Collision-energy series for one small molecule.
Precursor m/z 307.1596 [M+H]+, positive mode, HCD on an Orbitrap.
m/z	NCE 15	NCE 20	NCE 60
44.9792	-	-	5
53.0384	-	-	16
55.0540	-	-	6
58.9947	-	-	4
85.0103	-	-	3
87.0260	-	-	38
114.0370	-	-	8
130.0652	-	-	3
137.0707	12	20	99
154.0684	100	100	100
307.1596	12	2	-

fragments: 154.0684 C8H12NS+, 137.0707 C7H9N2O+
formula: C15H22N4OS
name: N-[2-(4,5-dimethyl-1,3-thiazol-2-yl)propan-2-yl]-1,3,5-trimethyl-1H-pyrazole-4-carboxamide
smiles: Cc1nc(C(C)(C)NC(=O)c2c(C)nn(C)c2C)sc1C
